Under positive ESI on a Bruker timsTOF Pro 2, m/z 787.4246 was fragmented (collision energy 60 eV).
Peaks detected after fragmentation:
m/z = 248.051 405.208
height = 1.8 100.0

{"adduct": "[2M+Na]+", "formula": "C19H28F2N4O2"}
